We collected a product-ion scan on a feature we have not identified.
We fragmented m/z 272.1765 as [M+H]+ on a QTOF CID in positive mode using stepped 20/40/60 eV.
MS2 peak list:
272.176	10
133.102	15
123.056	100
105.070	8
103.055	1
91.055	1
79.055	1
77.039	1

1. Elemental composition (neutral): C16H21N3O
2. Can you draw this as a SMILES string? c1(CC)ccc(CCNC(=O)c2cc(C)n(C)n2)cc1
